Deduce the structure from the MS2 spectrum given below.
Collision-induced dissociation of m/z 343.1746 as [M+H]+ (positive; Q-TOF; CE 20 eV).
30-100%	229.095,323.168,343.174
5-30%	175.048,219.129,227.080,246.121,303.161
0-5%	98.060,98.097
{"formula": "C16H21F3N4O", "name": "2-(cyclopropylamino)-N-{1-[5-(trifluoromethyl)pyridin-2-yl]piperidin-4-yl}acetamide", "smiles": "O=C(CNC1CC1)NC1CCN(c2ccc(C(F)(F)F)cn2)CC1"}
